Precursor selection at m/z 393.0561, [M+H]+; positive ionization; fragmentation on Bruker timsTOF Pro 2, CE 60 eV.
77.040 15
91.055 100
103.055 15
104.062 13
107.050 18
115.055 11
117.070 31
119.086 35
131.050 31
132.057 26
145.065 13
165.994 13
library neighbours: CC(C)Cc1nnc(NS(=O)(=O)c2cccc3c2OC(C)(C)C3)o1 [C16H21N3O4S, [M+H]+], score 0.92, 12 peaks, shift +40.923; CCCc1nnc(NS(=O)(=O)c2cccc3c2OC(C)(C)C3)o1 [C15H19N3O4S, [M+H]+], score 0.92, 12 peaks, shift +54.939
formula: C15H15F3N2O3S2
precursor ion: C15H16F3N2O3S2+
rdbe: 8
smiles: CC1(C)Cc2cccc(S(=O)(=O)NCc3nc(C(F)(F)F)cs3)c2O1
